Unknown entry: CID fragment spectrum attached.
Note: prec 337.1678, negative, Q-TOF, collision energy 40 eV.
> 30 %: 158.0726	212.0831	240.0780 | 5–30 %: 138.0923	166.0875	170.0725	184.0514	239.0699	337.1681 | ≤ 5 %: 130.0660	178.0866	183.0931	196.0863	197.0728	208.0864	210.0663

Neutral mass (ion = [M-H]-): 337.1678 + 1.0073 = 338.1751 Da.
Elemental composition C19H22N4O2 (+2.4 ppm, RDBE 11), picked from 38 formulas within 10 ppm.
Formulas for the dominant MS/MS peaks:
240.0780 C13H10N3O2-, loss of C6H11N
239.0699 C13H9N3O2-, loss of C6H12N
212.0831 C12H10N3O-, loss of C7H11NO
184.0514 C10H6N3O-, loss of C9H15NO
166.0875 C9H12NO2-, loss of C10H9N3
158.0726 C9H8N3-, loss of C10H13NO2
138.0923 C8H12NO-, loss of C11H9N3O
The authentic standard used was 1-cyclopentyl-5-oxo-N-[3-(1H-pyrazol-5-yl)phenyl]pyrrolidine-3-carboxamide, C19H22N4O2, SMILES O=C(Nc1cccc(-c2ccn[nH]2)c1)C1CC(=O)N(C2CCCC2)C1.
